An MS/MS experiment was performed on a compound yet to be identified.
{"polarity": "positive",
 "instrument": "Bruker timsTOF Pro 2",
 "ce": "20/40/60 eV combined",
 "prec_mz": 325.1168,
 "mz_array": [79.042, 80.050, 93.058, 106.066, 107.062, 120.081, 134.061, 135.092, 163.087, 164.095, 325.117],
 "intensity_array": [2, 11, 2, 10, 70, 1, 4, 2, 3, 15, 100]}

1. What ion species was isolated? [M+H]+
2. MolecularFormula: C16H15F3N2O2
3. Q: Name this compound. N-[(pyridin-4-yl)methyl]-2-[2-(trifluoromethyl)phenoxy]propanamide
4. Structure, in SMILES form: CC(Oc1ccccc1C(F)(F)F)C(=O)NCc1ccncc1
